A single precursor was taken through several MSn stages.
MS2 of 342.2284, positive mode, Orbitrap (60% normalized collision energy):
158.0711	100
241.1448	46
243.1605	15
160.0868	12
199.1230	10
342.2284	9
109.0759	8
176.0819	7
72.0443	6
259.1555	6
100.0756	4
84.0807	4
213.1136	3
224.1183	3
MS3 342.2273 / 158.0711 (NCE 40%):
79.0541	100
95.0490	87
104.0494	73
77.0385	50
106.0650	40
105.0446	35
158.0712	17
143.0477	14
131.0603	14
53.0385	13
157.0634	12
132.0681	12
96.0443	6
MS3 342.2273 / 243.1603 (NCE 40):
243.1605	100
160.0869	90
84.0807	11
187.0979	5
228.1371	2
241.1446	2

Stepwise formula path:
C19H28N5O+, minus C10H20N2O gives C9H8N3+
C19H28N5O+, minus C5H9NO gives C14H19N4+
Question: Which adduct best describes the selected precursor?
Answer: [M+H]+
Question: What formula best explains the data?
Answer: C19H27N5O
Question: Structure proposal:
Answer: CCN(CC)C(=O)c1nc(N2CCCCC2)c2c(C)cc(C)nc2n1
Question: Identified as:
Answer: N,N-DIETHYL-5,7-DIMETHYL-4-(PIPERIDIN-1-YL)PYRIDO[2,3-D]PYRIMIDINE-2-CARBOXAMIDE
